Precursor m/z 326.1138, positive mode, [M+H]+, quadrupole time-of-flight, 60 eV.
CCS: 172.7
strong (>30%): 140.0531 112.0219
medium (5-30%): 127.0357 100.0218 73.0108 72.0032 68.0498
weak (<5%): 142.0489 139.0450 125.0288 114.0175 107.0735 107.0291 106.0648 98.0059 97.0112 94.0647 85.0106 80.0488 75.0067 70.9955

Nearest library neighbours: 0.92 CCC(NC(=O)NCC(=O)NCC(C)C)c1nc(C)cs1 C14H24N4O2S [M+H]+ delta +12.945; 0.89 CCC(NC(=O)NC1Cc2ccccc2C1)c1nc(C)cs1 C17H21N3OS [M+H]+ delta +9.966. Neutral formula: C15H17F2N3OS. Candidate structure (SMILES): CCC(NC(=O)NCc1cc(F)cc(F)c1)c1nc(C)cs1.
